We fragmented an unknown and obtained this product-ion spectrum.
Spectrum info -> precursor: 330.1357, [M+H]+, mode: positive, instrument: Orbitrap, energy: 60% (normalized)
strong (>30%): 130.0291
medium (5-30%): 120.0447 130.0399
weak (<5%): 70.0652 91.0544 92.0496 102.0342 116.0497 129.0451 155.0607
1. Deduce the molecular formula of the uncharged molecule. C19H15N5O
2. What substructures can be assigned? amide, nitrile, benzene ring
3. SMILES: N#Cc1cccc(C(=O)N2CC(n3cc(-c4ccccc4)nn3)C2)c1
